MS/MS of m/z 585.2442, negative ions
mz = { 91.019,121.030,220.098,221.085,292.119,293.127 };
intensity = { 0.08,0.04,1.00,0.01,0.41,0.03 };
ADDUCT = [2M-H]-
NEUTRAL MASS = 293.1263
FORMULA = C15H19NO5
SMILES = CC(C)CN(CCC(=O)O)C(=O)c1cccc2c1OCO2
INSTRUMENT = Bruker timsTOF Pro 2
COLLISION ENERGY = 40 eV
CCS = 235.1
